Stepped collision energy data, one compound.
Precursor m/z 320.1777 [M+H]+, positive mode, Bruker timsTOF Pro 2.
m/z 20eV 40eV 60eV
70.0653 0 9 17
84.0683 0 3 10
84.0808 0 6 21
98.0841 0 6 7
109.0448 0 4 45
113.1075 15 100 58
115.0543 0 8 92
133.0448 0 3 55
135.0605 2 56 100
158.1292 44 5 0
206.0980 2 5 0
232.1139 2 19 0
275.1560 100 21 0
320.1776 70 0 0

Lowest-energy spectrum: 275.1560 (C16H20FN2O+) on top. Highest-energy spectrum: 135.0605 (C9H8F+) on top.
Neutral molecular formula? C17H22FN3O2. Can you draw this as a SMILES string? CC(C(N)=O)N1CCN(C(=O)CC=Cc2cccc(F)c2)CC1.
